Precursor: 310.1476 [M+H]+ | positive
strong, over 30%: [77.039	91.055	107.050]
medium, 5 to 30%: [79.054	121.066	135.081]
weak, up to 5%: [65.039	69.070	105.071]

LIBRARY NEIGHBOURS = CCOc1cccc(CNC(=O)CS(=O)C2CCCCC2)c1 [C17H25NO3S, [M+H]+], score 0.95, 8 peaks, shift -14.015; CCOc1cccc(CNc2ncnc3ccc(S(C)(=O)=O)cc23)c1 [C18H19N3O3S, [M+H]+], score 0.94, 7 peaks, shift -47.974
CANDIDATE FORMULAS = C16H23NO3S (+1.5 ppm), C13H24FNO4S (-2.2 ppm), C11H18F3N5O2 (-3.0 ppm), C9H17F6N5 (+4.9 ppm), C13H21F2NO5 (+5.0 ppm); 26 CHNOPSFCl formulas within 10 ppm
FORMULA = C16H23NO3S
SMILES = CCOc1cccc(CNC(=O)CS(=O)C2CCCC2)c1
INSTRUMENT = Bruker timsTOF Pro 2
COLLISION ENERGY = 60 eV
CCS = 172.5
